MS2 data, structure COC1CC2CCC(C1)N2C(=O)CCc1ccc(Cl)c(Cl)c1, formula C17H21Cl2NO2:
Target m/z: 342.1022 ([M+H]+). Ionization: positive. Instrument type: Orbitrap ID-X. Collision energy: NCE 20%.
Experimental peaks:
TALL (above 30% of base peak): [342.102 [C17H22Cl2NO2+]]
MEDIUM (5-30%): [140.106 [C8H14NO+]]
SHORT (below 5%): [68.049 [C4H6N+]]
